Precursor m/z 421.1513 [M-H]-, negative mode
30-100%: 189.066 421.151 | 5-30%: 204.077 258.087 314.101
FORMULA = C22H22N4O5
GROUPS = amide, lactam, methoxy, benzene ring
SMILES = COc1ccc(N2CC(c3nnc(NC(=O)COc4ccc(C)cc4)o3)CC2=O)cc1
INSTRUMENT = Orbitrap ID-X
COLLISION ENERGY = 20% (normalized)
